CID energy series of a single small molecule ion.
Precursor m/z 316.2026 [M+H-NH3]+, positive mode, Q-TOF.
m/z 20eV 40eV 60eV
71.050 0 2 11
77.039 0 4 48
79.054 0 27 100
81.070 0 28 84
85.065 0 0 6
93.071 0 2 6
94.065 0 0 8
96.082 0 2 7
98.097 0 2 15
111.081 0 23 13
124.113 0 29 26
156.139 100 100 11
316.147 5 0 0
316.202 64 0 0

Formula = C18H28N4O2
Smiles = CC(C(=O)NC1CCCCC1Cc1nn(C)c(=O)n1C)=C1CCC1
